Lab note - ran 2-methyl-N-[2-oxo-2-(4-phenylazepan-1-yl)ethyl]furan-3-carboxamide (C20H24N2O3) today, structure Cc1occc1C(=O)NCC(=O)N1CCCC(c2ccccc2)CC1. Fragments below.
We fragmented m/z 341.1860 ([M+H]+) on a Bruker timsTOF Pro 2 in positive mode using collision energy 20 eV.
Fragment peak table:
341.186 5 C20H25N2O3+
176.144 100 C12H18N+
166.050 14 C8H8NO3+
138.055 5 C7H8NO2+
109.029 8 C6H5O2+
